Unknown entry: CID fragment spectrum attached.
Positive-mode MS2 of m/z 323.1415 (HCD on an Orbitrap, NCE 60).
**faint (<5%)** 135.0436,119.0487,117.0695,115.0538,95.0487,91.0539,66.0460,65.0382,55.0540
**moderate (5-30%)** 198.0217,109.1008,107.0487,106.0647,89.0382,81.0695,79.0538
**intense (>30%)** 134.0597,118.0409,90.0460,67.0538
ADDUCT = [M+H]+
FORMULA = C16H22N2O3S
GROUPS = amide; sulfonamide; benzene ring
SMILES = C1CCCC2(C1)CC2NC(=O)c1cccc(CS(N)(=O)=O)c1
